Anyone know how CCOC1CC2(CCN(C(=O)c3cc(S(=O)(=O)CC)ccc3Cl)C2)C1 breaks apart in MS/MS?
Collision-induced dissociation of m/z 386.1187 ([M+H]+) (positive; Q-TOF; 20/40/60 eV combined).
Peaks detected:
77.0393   37 = C6H5+, 91.0544   42 = C7H7+, 93.0702   53 = C7H9+, 137.9872   236, 202.9572   328 = C7H4ClO3S+, 230.9888   1000, 340.0781   159 = C16H19ClNO3S+, 386.1200   832 = C18H25ClNO4S+
